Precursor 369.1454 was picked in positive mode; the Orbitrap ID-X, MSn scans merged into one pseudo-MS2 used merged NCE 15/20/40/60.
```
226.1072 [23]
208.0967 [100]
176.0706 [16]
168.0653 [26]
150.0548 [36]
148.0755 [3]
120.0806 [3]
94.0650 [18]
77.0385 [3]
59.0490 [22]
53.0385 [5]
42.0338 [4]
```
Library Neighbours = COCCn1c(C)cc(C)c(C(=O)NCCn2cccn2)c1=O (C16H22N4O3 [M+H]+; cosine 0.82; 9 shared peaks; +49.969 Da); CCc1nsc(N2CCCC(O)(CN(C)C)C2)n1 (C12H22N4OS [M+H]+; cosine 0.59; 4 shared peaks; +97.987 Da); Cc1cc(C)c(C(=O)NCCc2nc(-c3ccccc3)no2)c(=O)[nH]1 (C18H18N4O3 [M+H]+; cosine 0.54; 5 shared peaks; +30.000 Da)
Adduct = [M+H]+
Formula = C20H20N2O5
Smiles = COCCn1c(C)cc(C)c(C(=O)Nc2ccc3occc(=O)c3c2)c1=O
